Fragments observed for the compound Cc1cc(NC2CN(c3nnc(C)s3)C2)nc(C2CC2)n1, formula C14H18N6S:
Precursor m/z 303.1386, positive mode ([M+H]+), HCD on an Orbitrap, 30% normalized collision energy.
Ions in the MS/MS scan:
+++ [>30%]: 150.1022	154.0429	176.1181	188.1179	303.1385. ++ [5-30%]: 95.0601	121.0760.
